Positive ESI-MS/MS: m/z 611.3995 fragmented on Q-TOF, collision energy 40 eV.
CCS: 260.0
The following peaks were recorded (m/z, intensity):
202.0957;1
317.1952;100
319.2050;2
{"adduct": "[2M+Na]+", "formula": "C15H26N4O2", "smiles": "CCC(C)n1nc(NC(=O)NC2(C)CCOCC2)cc1C"}
